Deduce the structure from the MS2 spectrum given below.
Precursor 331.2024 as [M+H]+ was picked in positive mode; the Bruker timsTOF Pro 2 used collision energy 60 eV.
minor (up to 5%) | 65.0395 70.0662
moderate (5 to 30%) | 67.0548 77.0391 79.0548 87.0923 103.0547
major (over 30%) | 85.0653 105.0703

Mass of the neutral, [M+H]+ basis: 331.2024 - 1.0073 = 330.1951 Da
Accurate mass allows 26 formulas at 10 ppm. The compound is C19H26N2O3 (+2.4 ppm, 8 rings plus double bonds).
Candidate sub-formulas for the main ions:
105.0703 C8H9+, loss of C11H18N2O3
103.0547 C8H7+, loss of C11H20N2O3
87.0923 C4H11N2+, loss of C15H16O3
85.0653 C5H9O+, loss of C14H18N2O2
79.0548 C6H7+, loss of C13H20N2O3
77.0391 C6H5+, loss of C13H22N2O3; phenyl
67.0548 C5H7+, loss of C14H20N2O3
Fragmentation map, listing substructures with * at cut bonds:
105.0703 *Cc1ccc(C)cc1
103.0547 *Cc1ccc(C)cc1
87.0923 *N1CCN(*)CC1
85.0653 *C1CCCCO1
The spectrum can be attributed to 2-(4-methylphenyl)-1-[4-(oxane-2-carbonyl)piperazin-1-yl]ethan-1-one, C19H26N2O3, C1CN(C(=O)Cc2ccc(C)cc2)CCN1C(=O)C1CCCCO1.
